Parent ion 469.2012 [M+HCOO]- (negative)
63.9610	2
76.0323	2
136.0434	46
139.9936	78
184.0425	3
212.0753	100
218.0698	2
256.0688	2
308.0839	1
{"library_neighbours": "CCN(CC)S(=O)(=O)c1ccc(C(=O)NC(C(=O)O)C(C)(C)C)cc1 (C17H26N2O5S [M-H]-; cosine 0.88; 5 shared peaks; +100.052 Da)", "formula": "C21H32N2O5S", "fragments": "212.0753 C10H14NO2S-; 139.9936 C6H4O2S-; 136.0434 C4H10NO2S-", "smiles": "CCN(CC)S(=O)(=O)c1ccc(C(=O)OCC(=O)NC2CCCC(C)C2C)cc1", "instrument": "Bruker timsTOF Pro 2", "collision_energy": "60 eV", "ccs": "210.9"}
